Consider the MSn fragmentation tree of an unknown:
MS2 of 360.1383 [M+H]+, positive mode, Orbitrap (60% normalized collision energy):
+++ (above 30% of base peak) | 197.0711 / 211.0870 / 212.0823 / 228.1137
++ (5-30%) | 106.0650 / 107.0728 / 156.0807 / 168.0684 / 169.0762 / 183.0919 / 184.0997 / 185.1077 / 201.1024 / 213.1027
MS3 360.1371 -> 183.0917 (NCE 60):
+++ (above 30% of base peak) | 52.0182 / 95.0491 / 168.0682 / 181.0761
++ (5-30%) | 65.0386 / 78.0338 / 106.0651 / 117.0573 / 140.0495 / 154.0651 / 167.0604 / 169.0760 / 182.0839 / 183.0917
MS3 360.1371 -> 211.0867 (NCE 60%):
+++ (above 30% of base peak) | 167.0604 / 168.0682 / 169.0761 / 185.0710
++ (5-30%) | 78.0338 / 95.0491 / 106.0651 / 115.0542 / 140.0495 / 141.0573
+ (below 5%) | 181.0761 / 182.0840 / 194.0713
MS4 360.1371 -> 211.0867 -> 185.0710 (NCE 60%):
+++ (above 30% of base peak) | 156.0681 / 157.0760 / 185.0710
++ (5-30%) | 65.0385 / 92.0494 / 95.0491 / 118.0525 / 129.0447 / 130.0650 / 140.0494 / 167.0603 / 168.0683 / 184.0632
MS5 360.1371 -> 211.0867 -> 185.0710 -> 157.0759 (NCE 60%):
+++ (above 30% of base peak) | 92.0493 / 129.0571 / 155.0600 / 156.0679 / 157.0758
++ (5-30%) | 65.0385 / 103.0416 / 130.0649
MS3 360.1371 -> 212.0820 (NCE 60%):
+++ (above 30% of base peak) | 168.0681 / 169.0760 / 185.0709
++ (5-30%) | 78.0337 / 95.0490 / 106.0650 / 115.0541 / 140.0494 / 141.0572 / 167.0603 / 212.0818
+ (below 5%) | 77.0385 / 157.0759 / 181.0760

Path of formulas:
C18H22N3O3S+ -(C6H11NO3S)-> C12H11N2+
C18H22N3O3S+ -(C5H11NO2S)-> C13H11N2O+ -(C2H2)-> C11H9N2O+ -(CO)-> C10H9N2+
C18H22N3O3S+ -(C6H12O2S)-> C12H10N3O+
{"formula": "C18H21N3O3S", "smiles": "CN(c1ccccc1)c1ccc(C(=O)NC2CCS(=O)(=O)CC2)cn1"}
